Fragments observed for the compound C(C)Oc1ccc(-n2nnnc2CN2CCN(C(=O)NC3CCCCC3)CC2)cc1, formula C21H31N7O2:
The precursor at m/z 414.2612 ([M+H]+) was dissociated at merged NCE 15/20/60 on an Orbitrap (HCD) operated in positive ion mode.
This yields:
#	m/z	rel_int
1	44.0496	0.04
2	56.0496	0.18
3	70.0652	0.22
4	84.0683	0.04
5	99.0915	1.00
6	147.0559	0.02
7	175.0865	0.02
8	224.1757	0.15
9	289.1773	0.76
